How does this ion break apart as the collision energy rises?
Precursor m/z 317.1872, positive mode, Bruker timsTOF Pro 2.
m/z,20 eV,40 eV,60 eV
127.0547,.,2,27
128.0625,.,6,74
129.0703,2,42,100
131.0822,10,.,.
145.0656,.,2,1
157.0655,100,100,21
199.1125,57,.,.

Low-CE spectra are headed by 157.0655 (C11H9O+); high-CE spectra are headed by 129.0703 (C10H9+).
What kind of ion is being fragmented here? [M+H]+
Peak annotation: 199.1125 C14H15O+; 157.0655 C11H9O+; 129.0703 C10H9+; 128.0625 C10H8+; 127.0547 C10H7+
Neutral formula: C18H24N2O3
Compound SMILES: CC(O)CNC(=O)NCc1c(OC(C)C)ccc2ccccc12
